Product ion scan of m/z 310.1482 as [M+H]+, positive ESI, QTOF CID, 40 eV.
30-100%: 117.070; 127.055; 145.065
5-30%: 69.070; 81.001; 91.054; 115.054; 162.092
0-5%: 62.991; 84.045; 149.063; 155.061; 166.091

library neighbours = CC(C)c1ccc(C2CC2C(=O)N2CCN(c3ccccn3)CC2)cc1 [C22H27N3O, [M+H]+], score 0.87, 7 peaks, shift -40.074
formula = C16H23NO3S
fragments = 162.092 C10H12NO+; 145.065 C10H9O+; 127.055 C10H7+; 117.070 C9H9+; 115.054 C9H7+; 91.054 C7H7+; 81.001 CH5O2S+; 69.070 C5H9+
smiles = CC(C)(CCS(C)(=O)=O)NC(=O)C1CC1c1ccccc1
name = (1S,2S)-N-(4-methanesulfonyl-2-methylbutan-2-yl)-2-phenylcyclopropane-1-carboxamide
